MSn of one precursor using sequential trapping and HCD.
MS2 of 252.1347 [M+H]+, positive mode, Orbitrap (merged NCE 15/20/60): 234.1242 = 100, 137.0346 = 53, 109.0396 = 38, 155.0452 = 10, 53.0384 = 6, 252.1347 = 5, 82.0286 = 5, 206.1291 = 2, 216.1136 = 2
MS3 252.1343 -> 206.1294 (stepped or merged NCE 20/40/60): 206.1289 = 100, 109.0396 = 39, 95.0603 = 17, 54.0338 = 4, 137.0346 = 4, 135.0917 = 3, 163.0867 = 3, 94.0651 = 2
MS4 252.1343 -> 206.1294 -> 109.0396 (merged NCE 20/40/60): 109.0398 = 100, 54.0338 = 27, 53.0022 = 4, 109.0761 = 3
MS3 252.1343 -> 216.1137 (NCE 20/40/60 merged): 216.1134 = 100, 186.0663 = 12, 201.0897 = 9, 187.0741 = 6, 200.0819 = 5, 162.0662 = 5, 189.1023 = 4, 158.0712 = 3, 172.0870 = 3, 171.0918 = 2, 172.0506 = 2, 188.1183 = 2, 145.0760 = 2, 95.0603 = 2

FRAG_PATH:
C12H18N3O3+ -(CH2O2)-> C11H16N3O+ -(C6H11N)-> C5H5N2O+
C12H18N3O3+ -(H4O2)-> C12H14N3O+
What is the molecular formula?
C12H17N3O3
Predicted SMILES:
N1(C(=O)c2c(C(=O)O)cnn2C)CCC(C)CC1
